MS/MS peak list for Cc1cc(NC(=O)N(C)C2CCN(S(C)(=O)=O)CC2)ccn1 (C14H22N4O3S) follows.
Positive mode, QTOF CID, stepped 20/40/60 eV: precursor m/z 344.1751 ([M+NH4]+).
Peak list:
70.0655(2) C4H8N+, 77.0391(7) C6H5+, 91.0547(6), 93.0703(10), 95.0293(6), 102.0343(2), 108.0811(3) C7H10N+, 122.0404(28), 124.0560(12), 136.0558(2), 136.0760(9), 138.0920(2), 148.0566(2), 162.0715(8) C5H12N3OS+, 164.0828(57) C8H10N3O+, 165.0910(4), 179.0978(4), 221.1288(2), 259.0876(2), 344.1770(100)
CCS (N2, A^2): 190.2
